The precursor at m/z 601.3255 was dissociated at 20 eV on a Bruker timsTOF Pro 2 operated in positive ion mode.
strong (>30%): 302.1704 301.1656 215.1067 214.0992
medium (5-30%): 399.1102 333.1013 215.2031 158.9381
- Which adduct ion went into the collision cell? [2M+H]+
- Fragmentation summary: 301.1656 C16H21N4O2+; 214.0992 C12H12N3O+
- Give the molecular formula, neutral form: C16H20N4O2
- Identify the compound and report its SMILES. Cc1cc(C(=O)Nc2ccc(CN3CCOCC3)cc2)[nH]n1
